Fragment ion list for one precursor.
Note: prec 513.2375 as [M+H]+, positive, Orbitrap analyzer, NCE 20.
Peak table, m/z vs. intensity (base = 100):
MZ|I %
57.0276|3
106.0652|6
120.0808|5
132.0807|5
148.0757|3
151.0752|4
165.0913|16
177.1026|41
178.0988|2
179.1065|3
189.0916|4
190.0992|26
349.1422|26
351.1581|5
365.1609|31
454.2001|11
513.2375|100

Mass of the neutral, [M+H]+ basis: 513.2375 - 1.0073 = 512.2302 Da
My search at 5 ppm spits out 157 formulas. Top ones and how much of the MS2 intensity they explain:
C26H33ClN6O3 -0.1 ppm, 98%
C25H33N6O4P +0.3 ppm, 98%
C29H31F3N2O3 +3.0 ppm, 98%
NOTE: C29H31F3N2O3 and C26H33ClN6O3 tie on coverage -> reporting C29H31F3N2O3 (+3.0 ppm, RDBE 14)
What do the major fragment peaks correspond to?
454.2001 C27H27F3NO2+, loss of C2H5NO
365.1609 C20H22F3NO2+, loss of C9H10NO
351.1581 C20H22F3O2+, loss of C9H10N2O
349.1422 C20H20F3O2+, loss of C9H12N2O
190.0992 C12H14O2+, loss of C17H18F3N2O
177.1026 C10H13N2O+, loss of C19H19F3O2
165.0913 C10H13O2+, loss of C19H19F3N2O
120.0808 C8H10N+, loss of C21H22F3NO3
106.0652 C7H8N+, loss of C22H24F3NO3
The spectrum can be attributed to Almorexant, C29H31F3N2O3, FC(F)(F)c1ccc(CCC2c3cc(OC)c(OC)cc3CCN2C(C(=O)NC)c2ccccc2)cc1.
